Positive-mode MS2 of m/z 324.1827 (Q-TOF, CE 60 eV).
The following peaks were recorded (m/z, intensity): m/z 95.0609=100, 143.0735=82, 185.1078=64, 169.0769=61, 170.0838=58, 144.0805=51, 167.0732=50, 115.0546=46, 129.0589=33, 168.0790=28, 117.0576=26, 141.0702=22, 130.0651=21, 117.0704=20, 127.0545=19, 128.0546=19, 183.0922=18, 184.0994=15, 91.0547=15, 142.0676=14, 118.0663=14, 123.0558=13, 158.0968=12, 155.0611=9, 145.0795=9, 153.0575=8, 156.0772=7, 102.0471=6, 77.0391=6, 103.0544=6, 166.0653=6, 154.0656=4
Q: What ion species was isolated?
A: [M+H]+
Q: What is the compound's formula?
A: C18H21N5O
Q: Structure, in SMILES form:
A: Cc1cc(C)n(-c2ccccc2CNC(=O)Cc2cc(C)[nH]n2)n1
